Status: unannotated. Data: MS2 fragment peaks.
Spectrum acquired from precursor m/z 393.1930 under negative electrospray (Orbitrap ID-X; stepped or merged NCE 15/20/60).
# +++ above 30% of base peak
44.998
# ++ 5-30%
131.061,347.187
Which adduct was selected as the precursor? [M+HCOO]-. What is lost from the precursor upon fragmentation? CH2O2 (formic acid from the adduct) to 347.187. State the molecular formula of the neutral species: C21H24N4O. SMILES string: Cn1c(C2CCCCN2C(=O)NCc2ccccc2)nc2ccccc21.
